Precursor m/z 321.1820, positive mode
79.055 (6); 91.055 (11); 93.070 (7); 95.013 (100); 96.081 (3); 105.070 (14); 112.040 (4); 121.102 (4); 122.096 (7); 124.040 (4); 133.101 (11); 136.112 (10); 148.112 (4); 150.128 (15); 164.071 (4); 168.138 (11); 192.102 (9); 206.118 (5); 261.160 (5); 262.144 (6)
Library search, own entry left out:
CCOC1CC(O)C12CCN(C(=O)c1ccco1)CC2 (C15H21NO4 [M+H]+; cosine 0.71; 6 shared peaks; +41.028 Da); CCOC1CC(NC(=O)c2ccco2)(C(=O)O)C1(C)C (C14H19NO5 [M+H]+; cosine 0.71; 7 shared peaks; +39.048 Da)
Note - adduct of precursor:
[M+H]+
What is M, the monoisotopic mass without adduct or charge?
320.1736
Which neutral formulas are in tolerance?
C20H23F3 (-1.4 ppm), C17H24N2O4 (+3.5 ppm), C12H25ClN6O2 (+6.2 ppm); 29 CHNOPSFCl formulas within 10 ppm
Formula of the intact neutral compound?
C17H24N2O4
Which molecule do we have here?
N-{2-[1-(furan-2-carbonyl)piperidin-2-yl]oxan-4-yl}acetamide
Elucidated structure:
CC(=O)NC1CCOC(C2CCCCN2C(=O)c2ccco2)C1
Instrument:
Bruker timsTOF Pro 2
CE:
40 eV
Collision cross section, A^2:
240.6
